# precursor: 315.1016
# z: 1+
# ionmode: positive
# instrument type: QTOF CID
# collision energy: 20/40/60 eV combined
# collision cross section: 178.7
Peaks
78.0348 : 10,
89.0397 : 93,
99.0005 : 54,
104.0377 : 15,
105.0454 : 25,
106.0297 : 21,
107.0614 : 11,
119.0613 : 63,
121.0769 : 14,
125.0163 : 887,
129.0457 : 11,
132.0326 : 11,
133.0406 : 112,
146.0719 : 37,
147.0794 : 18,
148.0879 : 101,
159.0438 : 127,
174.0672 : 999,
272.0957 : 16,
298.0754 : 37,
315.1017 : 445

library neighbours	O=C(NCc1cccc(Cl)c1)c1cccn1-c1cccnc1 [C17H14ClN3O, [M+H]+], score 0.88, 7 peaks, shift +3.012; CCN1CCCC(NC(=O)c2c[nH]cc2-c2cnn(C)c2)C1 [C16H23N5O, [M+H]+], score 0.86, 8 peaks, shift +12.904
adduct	[M+H]+
formula	C16H15ClN4O
fragments	298.0754 C16H13ClN3O+, 146.0719 C8H8N3+, 125.0163 C7H6Cl+, 89.0397 C7H5+
neutral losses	H3N (ammonia) to 298.0754
groups	amide, benzene ring, pyrazole, aryl chloride
smiles	O=C(NCc1ccc(Cl)cc1)c1c[nH]cc1-c1cnn(C)c1
